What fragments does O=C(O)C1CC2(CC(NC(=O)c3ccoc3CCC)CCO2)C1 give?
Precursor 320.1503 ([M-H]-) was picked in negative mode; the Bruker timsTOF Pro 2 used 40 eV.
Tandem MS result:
strong (>30%): 152.0720 [C8H10NO2-] 136.0769 [C8H10NO-] 109.0659 [C7H9O-]
medium (5-30%): 123.0325 [C6H5NO2-] 178.0871 [C10H12NO2-] 149.0478 [C8H7NO2-] 150.0925 [C9H12NO-] 210.0775 [C10H12NO4-] 122.0253 [C6H4NO2-] 204.1396 [C13H18NO-] 167.0709 [C9H11O3-] 320.1507 [C17H22NO5-]
weak (<5%): 134.0605 [C8H8NO-] 246.1502 [C15H20NO2-] 111.0454 [C6H7O2-] 247.1225 [C14H17NO3-] 124.0757 [C7H10NO-] 162.0922 [C10H12NO-]
Ion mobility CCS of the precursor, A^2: 191.6
